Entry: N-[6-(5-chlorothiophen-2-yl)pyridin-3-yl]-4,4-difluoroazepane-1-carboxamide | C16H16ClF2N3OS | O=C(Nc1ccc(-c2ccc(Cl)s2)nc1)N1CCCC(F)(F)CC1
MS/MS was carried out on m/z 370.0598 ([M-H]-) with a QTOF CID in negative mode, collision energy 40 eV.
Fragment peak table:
Large, 30-100%: 208.995 [C9H6ClN2S-] 173.018 [C9H5N2S-] | Medium, 5-30%: 198.997 [C10H3N2OS-] 350.053 [C16H14ClFN3OS-] 234.973 [C10H4ClN2OS-] | Small, 0-5%: 94.066 [C6H8N-] 370.060 [C16H15ClF2N3OS-] 287.040
